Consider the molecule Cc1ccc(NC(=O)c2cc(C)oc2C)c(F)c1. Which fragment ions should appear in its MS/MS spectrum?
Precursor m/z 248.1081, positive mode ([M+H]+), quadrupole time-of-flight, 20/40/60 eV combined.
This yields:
m/z	relative abundance	Annotation
77.0385	5	C6H5+
81.0335	9	C5H5O+
95.0495	3	C6H7O+
97.0449	6	C6H6F+
97.0651	21	C6H9O+
123.0445	100	C7H7O2+
124.0531	20
152.0507	5	C8H7FNO+
248.1086	33	C14H15FNO2+
CCS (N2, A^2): 155.1
